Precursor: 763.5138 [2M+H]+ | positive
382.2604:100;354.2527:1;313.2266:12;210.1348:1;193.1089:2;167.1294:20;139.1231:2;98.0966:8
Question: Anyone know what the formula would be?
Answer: C22H31N5O
Question: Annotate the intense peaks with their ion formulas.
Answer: 382.2604 C22H32N5O+; 313.2266 C20H29N2O+; 167.1294 C8H15N4+; 98.0966 C6H12N+
Question: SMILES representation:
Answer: O=C(NCC1(Cc2ccccc2)CCCC1)N1CCC(Cn2ccnn2)CC1
Question: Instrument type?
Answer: Bruker timsTOF Pro 2
Question: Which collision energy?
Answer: 40 eV
Question: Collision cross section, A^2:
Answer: 269.0
